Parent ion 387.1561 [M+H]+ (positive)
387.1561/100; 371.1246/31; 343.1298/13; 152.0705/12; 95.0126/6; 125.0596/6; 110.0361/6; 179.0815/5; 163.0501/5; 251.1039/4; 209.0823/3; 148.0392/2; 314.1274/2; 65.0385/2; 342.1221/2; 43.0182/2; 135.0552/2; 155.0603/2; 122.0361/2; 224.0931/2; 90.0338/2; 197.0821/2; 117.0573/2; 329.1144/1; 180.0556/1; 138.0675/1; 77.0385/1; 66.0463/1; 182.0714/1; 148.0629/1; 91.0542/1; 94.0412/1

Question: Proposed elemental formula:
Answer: C21H18N6O2
Question: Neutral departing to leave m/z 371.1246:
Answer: CH4
Question: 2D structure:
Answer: COc1ccc(-c2nc3c4cnn(-c5ccccc5C)c4ncn3n2)cc1OC
Question: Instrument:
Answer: Orbitrap ID-X, MSn scans merged into one pseudo-MS2
Question: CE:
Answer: NCE 20/40/60 merged
